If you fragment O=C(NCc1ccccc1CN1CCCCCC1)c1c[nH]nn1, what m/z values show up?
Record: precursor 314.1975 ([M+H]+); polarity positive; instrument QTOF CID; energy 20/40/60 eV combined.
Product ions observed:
**Tall** 96.019 [C3H2N3O+], 118.066 [C8H8N+], 120.081 [C8H10N+], 314.198 [C17H24N5O+]
**Medium** 91.055 [C7H7+], 93.070 [C7H9+], 105.070 [C8H9+], 215.093 [C11H11N4O+]
CCS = 174.3
